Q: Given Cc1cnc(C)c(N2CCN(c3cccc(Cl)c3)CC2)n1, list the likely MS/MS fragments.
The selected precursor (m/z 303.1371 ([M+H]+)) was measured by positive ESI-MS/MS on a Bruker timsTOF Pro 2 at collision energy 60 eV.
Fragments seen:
	95.0608 0.27 = C5H7N2+
	107.0608 0.28 = C6H7N2+
	109.0764 0.86 = C6H9N2+
	111.0000 1.00 = C6H4Cl+
	118.0655 0.36 = C8H8N+
	123.0921 0.32
	134.0718 0.26 = C7H8N3+
	138.0110 0.61 = C7H5ClN+
